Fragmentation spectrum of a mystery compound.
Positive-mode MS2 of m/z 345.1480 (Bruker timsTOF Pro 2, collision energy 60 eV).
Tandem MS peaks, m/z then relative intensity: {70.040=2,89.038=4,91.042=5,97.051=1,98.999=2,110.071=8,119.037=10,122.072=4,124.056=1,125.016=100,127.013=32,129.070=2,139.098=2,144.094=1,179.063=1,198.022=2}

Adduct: [M+H]+
Formula: C18H21ClN4O
Rdbe: 10
Name: 1-(4-chlorophenyl)-N-[(4-cyclopropyl-4H-1,2,4-triazol-3-yl)methyl]cyclopentane-1-carboxamide
Smiles: O=C(NCc1nncn1C1CC1)C1(c2ccc(Cl)cc2)CCCC1
